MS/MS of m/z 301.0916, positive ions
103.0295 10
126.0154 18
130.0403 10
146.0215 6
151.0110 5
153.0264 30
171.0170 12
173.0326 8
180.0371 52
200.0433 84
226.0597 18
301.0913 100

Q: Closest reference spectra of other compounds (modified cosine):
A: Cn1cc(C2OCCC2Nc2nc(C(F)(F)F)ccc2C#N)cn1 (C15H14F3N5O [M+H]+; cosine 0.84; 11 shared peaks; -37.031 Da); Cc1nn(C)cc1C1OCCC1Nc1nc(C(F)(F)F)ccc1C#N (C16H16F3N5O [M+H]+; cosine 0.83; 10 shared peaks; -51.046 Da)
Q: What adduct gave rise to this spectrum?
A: [M+H]+
Q: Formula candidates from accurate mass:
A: C12H11F3N4O2 (+3.0 ppm), C17H14ClFN2 (+4.6 ppm), C13H20Cl2F2O (-5.3 ppm), C9H12N6O6 (+8.3 ppm); 47 CHNOPSFCl formulas within 10 ppm
Q: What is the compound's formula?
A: C12H11F3N4O2
Q: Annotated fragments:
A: 226.0597 C10H7F3N3+, 200.0433 C8H5F3N3+, 180.0371 C8H4F2N3+, 153.0264 C7H3F2N2+, 126.0154 C6H2F2N+
Q: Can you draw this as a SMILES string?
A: N#Cc1ccc(C(F)(F)F)nc1N1CC(OCC(N)=O)C1
Q: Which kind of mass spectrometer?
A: Bruker timsTOF Pro 2
Q: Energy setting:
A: 20/40/60 eV combined
